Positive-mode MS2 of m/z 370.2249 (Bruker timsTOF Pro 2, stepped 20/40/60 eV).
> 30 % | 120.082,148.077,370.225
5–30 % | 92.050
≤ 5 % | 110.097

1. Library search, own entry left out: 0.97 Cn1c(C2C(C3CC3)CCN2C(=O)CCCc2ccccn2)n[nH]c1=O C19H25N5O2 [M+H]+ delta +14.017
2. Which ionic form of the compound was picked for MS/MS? [M+H]+
3. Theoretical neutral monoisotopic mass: 369.2165
4. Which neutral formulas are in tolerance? C20H27N5O2 (+3.1 ppm), C20H35NOS2 (+4.4 ppm), C17H31ClF3N3 (+4.8 ppm), C12H31N7O4S (+4.9 ppm), C16H33ClFN3O3 (-4.9 ppm); 34 CHNOPSFCl formulas within 10 ppm
5. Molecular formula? C20H27N5O2
6. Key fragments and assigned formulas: 148.077 C9H10NO+; 120.082 C8H10N+; 92.050 C6H6N+
7. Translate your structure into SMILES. CCn1c(C2C(C3CC3)CCN2C(=O)CCCc2ccccn2)n[nH]c1=O
